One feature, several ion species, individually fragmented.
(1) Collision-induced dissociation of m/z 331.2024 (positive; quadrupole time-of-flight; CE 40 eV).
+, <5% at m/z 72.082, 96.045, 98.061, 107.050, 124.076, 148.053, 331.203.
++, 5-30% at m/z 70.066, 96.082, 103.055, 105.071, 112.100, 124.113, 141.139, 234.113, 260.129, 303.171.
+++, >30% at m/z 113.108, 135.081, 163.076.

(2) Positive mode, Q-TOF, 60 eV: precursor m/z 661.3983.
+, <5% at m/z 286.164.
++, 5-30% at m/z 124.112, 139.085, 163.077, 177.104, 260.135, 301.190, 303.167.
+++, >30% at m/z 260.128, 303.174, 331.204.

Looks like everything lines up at 330.1951 from 331.2024 as [M+H]+; 330.1955 from 661.3983 as [2M+H]+ neutral.
formula: C19H26N2O3
fragments: from the [M+H]+ precursor, 303.171 C17H23N2O3+; 163.076 C10H11O2+; 141.139 C8H17N2+; 135.081 C9H11O+; 113.108 C6H13N2+
smiles: COc1ccc2c(c1)CC(C(=O)N1CCC(N3CCCC3)C1)CO2
